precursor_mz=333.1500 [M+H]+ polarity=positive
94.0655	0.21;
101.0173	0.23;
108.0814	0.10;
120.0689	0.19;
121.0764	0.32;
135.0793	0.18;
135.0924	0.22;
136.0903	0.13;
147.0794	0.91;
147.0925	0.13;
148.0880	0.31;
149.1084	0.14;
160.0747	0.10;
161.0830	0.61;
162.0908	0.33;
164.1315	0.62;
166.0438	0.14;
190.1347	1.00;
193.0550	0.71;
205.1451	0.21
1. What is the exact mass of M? 332.1419
2. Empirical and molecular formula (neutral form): C15H20N6OS
3. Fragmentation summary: 205.1451 C11H17N4+, 193.0550 C8H9N4S+, 161.0830 C8H9N4+, 101.0173 C3H5N2S+
4. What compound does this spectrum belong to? 2-[({6-butyl-5,7-dimethyl-[1,2,4]triazolo[1,5-a]pyrimidin-2-yl}sulfanyl)methyl]-5-methyl-1,3,4-oxadiazole
5. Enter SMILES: CCCCc1c(C)nc2nc(SCc3nnc(C)o3)nn2c1C
6. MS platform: Bruker timsTOF Pro 2
7. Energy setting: 60 eV
8. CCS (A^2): 182.2
